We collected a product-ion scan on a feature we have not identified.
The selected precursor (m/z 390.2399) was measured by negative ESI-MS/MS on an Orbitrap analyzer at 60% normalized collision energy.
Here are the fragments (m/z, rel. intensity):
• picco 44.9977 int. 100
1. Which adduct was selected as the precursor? [M+HCOO]-
2. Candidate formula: C20H31N3O2
3. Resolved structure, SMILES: CC1(O)CCCN(C(=O)NC2CCN(CCc3ccccc3)CC2)C1
